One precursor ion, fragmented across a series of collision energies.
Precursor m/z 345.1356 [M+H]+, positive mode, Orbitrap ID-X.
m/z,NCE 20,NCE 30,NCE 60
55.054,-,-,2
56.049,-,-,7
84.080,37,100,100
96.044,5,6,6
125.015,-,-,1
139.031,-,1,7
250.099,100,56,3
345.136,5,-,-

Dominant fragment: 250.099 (C14H17ClNO+) at low energy, 84.080 (C5H10N+) at high energy.
Question: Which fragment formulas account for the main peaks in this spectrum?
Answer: 250.099 C14H17ClNO+; 84.080 C5H10N+
Question: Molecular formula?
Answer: C19H21ClN2O2
Question: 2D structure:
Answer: c1(CCC(=O)N2CCCC(Oc3ccncc3)C2)cccc(Cl)c1
